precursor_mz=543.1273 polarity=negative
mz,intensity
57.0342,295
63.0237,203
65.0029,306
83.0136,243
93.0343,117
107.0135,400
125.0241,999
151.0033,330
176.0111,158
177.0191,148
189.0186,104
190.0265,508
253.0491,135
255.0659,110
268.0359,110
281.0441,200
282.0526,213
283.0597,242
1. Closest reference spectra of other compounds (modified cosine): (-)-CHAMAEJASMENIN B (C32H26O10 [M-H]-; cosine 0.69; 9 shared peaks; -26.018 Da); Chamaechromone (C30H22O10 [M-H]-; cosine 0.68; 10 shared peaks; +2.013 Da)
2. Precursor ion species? [M-H]-
3. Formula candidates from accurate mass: C35H17FN4O2 (+1.9 ppm), C17H34ClFN2O10S2 (+3.4 ppm), C30H24O10 (-4.4 ppm), C12H26ClF5N6O10 (+4.9 ppm); 345 CHNOPSFCl formulas within 5 ppm
4. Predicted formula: C30H24O10
5. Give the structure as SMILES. O=C1c2c(O)cc(O)cc2OC(c2ccc(O)cc2)C1c1c(O)cc(O)c2c1OC(c1ccc(O)cc1)C(O)C2
6. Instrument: Orbitrap ID-X
7. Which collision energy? NCE 60%
